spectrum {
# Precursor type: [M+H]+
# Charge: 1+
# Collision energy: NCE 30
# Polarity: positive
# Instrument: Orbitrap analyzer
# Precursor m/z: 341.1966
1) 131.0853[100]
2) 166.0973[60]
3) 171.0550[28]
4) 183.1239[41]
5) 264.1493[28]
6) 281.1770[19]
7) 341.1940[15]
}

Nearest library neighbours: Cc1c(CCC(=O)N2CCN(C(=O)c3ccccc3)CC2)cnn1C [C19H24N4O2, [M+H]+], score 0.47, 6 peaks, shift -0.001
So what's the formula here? C19H24N4O2
Note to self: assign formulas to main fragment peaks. 183.1239 C8H15N4O+; 166.0973 C8H12N3O+; 131.0853 C10H11+
Any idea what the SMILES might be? N(C(=O)C(c1ccccc1)C1CC1)C1CCCn2nc(COC)nc21
